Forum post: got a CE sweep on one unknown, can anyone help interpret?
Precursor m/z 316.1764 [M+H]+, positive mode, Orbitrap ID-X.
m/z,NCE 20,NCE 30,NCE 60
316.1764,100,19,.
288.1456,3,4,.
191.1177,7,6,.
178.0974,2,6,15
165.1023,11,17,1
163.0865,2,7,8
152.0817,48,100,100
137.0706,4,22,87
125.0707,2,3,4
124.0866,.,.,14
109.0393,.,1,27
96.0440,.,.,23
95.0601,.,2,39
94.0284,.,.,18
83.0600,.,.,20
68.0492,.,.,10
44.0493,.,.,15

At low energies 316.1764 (C16H22N5O2+) dominates the spectrum; 152.0817 (C7H10N3O+) does so at high energies.
FRAGMENTS	178.0974 C9H12N3O+; 165.1023 C9H13N2O+; 152.0817 C7H10N3O+; 137.0706 C7H9N2O+; 124.0866 C6H10N3+; 109.0393 C5H5N2O+; 96.0440 C5H6NO+; 95.0601 C5H7N2+
FORMULA	C16H21N5O2
SMILES	CCOc1cccc(N2CCN(c3nccc(OC)n3)CC2)n1
